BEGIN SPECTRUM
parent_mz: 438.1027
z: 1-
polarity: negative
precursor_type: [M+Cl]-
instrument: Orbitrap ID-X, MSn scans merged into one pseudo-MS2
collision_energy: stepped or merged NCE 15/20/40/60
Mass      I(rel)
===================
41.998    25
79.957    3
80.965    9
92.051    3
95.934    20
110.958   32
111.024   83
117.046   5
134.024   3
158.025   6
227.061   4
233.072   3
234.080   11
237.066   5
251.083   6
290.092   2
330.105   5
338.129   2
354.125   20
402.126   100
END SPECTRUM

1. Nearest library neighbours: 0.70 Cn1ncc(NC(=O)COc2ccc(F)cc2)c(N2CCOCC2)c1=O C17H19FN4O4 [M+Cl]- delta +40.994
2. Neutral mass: 403.1332
3. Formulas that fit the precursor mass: C23H18FN3O3 (+0.2 ppm), C16H26N3O5PS (+0.5 ppm), C20H22ClF4NO (+1.7 ppm), C15H25N5O4S2 (-3.7 ppm), C20H25ClF3NS (-3.8 ppm); 75 CHNOPSFCl formulas within 5 ppm
4. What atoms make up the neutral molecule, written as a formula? C23H18FN3O3
5. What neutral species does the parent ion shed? ClH (hydrogen chloride) to 402.126
6. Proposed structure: CC(Oc1ccccc1F)C(=O)Nc1ccc(-c2nc(-c3ccccc3)no2)cc1
7. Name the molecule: 2-(2-fluorophenoxy)-N-[4-(3-phenyl-1,2,4-oxadiazol-5-yl)phenyl]propanamide
